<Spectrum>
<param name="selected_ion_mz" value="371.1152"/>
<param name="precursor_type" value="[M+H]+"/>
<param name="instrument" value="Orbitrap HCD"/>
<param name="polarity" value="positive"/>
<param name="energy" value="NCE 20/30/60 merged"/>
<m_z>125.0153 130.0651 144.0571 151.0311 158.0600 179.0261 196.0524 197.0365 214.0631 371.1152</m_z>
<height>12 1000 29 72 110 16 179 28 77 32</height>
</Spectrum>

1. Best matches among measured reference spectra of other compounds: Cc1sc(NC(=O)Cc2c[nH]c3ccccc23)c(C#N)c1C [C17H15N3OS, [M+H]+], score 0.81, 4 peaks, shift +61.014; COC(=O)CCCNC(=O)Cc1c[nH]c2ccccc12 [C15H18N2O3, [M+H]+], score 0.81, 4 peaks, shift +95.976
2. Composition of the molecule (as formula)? C20H19ClN2O3
3. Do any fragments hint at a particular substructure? 130.0651 = indolylmethyl (quinolinium)
4. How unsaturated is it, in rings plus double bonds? 12
5. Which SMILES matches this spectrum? c1cccc2[nH]cc(CC(=O)NCC(CC(=O)O)c3ccc(Cl)cc3)c12
